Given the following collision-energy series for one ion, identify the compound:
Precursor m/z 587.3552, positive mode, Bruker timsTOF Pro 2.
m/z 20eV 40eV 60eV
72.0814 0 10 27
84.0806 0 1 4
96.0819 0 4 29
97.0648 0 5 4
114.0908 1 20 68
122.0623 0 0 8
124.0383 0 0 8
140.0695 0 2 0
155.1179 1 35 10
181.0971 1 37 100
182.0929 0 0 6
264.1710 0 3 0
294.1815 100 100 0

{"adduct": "[2M+H]+", "formula": "C15H23N3O3", "smiles": "C=CC1OCCC1NC(=O)NCC1CC(=O)N(C2CC2)C1"}
